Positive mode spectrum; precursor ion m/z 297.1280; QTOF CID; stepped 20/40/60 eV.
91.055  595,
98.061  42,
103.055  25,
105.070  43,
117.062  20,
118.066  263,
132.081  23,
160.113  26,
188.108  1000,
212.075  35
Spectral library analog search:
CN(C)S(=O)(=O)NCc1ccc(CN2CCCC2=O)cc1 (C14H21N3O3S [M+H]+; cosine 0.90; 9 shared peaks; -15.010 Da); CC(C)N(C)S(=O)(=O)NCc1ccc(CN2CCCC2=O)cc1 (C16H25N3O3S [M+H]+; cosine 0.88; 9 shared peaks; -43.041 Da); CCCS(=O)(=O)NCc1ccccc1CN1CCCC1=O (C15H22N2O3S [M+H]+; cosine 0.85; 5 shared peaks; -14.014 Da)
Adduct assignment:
[M+H]+
Empirical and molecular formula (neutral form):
C14H20N2O3S
Class-specific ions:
91.055 = benzyl/tropylium
Structure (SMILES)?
CCS(=O)(=O)NCc1ccc(CN2CCCC2=O)cc1
